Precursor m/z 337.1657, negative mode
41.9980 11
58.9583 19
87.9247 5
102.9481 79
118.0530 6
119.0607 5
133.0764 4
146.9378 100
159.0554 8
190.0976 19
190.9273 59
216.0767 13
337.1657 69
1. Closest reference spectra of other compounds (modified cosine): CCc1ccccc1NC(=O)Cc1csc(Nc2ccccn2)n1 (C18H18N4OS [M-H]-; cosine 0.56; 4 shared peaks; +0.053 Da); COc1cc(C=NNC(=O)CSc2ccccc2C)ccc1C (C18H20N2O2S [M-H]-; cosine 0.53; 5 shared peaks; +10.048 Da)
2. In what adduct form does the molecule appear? [M-H]-
3. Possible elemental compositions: C12H19FN10O (+0.7 ppm), C19H22N4O2 (-3.8 ppm), C19H27FO2S (+4.1 ppm); 22 CHNOPSFCl formulas within 5 ppm
4. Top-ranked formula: C19H22N4O2
5. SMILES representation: Cc1ccc(N2CC(NC(=O)NCc3ccccn3)CC2=O)cc1C
6. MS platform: Orbitrap ID-X
7. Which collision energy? stepped or merged NCE 20/30/60
